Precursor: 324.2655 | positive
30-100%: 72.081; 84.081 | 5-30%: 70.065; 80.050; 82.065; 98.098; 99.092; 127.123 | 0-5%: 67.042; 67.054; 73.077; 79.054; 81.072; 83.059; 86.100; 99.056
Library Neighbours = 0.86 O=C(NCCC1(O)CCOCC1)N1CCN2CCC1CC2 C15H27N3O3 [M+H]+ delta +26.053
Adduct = [M+H]+
Formula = C18H33N3O2
Precursor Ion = C18H34N3O2+
Smiles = CC(C)(C)OC1CC(CCNC(=O)N2CCN3CCC2CC3)C1
Instrument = Bruker timsTOF Pro 2
Collision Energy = 60 eV
Ccs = 189.1
